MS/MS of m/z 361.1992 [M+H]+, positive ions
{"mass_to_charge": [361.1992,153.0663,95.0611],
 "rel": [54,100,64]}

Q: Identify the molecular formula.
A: C17H24N6O3
Q: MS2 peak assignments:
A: 153.0663 C7H9N2O2+, 95.0611 C5H7N2+
Q: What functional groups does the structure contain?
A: amide, pyrrolidine, imidazole
Q: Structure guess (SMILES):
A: Cn1ccnc1COCC(=O)N1CCC(C2CC2)C1c1n[nH]c(=O)n1C
Q: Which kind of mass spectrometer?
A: Bruker timsTOF Pro 2
Q: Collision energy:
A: 20 eV
Q: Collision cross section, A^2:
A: 185.8
